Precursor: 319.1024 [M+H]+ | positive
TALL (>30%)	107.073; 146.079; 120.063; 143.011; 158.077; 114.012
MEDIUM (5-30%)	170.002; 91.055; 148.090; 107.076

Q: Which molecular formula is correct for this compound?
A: C14H17ClF2N2O2
Q: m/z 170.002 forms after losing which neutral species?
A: C7H13F2N
Q: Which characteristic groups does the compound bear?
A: amide, phenol, tertiary amine, benzene ring, piperidine, aryl chloride
Q: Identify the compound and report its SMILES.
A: O=C(Nc1cccc(Cl)c1O)C1CCN(CC(F)F)CC1
Q: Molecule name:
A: N-(3-chloro-2-hydroxyphenyl)-1-(2,2-difluoroethyl)piperidine-4-carboxamide
Q: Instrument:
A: Bruker timsTOF Pro 2
Q: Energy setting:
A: 60 eV
Q: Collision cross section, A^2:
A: 169.2
